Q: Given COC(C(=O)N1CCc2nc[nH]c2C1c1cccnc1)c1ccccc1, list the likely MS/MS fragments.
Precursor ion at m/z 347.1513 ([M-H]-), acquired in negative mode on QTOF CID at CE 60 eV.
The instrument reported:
(116.0500, 8), (117.0453, 5), (133.0283, 3), (141.0458, 7), (143.0614, 13), (155.0494, 6), (168.0570, 100), (170.0721, 8)
